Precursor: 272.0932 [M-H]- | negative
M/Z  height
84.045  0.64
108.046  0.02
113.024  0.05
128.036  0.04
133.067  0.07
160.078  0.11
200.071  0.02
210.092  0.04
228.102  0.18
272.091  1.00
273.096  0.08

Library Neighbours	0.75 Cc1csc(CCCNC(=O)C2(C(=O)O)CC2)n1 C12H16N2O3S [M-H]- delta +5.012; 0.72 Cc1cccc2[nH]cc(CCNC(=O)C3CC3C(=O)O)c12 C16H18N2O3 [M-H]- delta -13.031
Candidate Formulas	C15H15NO4 (+1.3 ppm), C16H11N5 (-3.5 ppm), C13H20FNS2 (-6.0 ppm), C9H17F2NO6 (-7.0 ppm), C13H12FN5O (-7.7 ppm); 23 CHNOPSFCl formulas within 10 ppm
Formula	C15H15NO4
Smiles	Cc1c(CNC(=O)C2CC2C(=O)O)oc2ccccc12
Instrument	Bruker timsTOF Pro 2
Collision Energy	20/40/60 eV combined
Ccs	175.5
